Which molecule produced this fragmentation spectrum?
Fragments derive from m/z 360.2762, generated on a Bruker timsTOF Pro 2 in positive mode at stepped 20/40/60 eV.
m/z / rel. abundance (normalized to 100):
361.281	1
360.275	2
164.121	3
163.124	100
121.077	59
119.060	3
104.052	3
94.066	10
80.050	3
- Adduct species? [M+H]+
- Exact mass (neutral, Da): 359.2685
- Which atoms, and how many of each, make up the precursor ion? C20H34N5O+
- From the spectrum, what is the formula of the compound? C20H33N5O
- Structure, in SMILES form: CC(C(=O)NC1CC1)N1CCN(Cc2ccc(N(C)C(C)C)nc2)CC1
- Name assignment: N-cyclopropyl-2-[4-({6-[methyl(propan-2-yl)amino]pyridin-3-yl}methyl)piperazin-1-yl]propanamide
